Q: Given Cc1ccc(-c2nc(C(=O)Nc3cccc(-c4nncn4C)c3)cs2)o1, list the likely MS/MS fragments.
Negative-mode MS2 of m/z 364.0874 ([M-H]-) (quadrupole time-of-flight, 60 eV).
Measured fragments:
173.0831=100
171.0705=9
164.0234=10
164.0177=47
158.0604=75
157.0620=10
121.0640=3
121.0318=3
121.0001=88
117.0524=11
117.0493=8
117.0451=35
93.0376=8
93.0348=5
81.0341=18
CCS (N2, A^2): 197.9
